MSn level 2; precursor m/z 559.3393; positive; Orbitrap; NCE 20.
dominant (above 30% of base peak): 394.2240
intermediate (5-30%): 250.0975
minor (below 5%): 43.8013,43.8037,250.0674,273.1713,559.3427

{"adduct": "[M+H]+", "candidate_formulas": "C40H46S (0.0 ppm), C32H42N6O3 (+0.3 ppm), C24H46N8O5S (+1.5 ppm), C26H43N10O2P (+2.2 ppm), C31H47ClN4O3 (-2.9 ppm); 107 CHNOPSFCl formulas within 5 ppm", "formula": "C32H42N6O3", "fragments": "394.2240 C22H28N5O2+; 250.0975 C15H12N3O+", "smiles": "Cc1ccc(CCCO)c(NCc2ccc3nc(NCCCN4CCOCC4)n(Cc4nc(C)ccc4O)c3c2)c1"}
